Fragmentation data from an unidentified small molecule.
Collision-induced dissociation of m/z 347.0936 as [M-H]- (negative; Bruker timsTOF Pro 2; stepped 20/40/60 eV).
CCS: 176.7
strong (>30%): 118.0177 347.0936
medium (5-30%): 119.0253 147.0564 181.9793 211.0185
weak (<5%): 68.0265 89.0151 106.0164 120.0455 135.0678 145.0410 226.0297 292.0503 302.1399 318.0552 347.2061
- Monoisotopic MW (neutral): 348.1005
- Parent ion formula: C14H15N6O3S-
- Which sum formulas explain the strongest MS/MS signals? 226.0297 C8H8N3O3S-; 211.0185 C8H7N2O3S-; 147.0564 C8H7N2O-; 119.0253 C6H3N2O-
- What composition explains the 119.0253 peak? C6H3N2O-
- Anyone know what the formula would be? C14H16N6O3S
- Top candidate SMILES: CCc1noc2ncc(S(=O)(=O)NC3CCCn4ncnc43)cc12
